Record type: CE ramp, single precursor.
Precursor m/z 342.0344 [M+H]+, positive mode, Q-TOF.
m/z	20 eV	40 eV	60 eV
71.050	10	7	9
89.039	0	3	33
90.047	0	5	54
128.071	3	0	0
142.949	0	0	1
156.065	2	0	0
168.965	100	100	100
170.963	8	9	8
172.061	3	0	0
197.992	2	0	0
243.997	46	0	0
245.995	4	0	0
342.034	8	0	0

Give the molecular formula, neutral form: C14H16BrNO4. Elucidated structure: O=C(O)CN(Cc1cccc(Br)c1)C(=O)C1CCCO1. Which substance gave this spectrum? 2-{N-[(3-bromophenyl)methyl]-1-[(2S)-oxolan-2-yl]formamido}acetic acid.
